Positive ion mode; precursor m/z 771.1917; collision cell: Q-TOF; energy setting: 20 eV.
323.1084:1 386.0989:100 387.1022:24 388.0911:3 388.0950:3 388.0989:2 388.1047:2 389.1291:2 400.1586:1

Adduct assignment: [2M+H]+. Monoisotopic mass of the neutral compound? 385.0919. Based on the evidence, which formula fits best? C19H19N3O2S2.
